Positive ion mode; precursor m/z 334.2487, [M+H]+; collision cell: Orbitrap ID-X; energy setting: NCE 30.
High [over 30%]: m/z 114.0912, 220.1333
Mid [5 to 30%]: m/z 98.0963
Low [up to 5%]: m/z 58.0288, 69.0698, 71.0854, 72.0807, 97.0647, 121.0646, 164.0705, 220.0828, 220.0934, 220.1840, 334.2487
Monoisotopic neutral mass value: 333.2416
Molecular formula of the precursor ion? C19H32N3O2+
What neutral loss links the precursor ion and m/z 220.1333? C6H14N2
Which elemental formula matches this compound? C19H31N3O2
Anyone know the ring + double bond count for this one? 6
Any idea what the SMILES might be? C(NCc1ccc(OCC(=O)NC(C)(C)C)cc1)C1CCNCC1
Best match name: N-tert-butyl-2-(4-{[(piperidin-4-ylmethyl)amino]methyl}phenoxy)acetamide
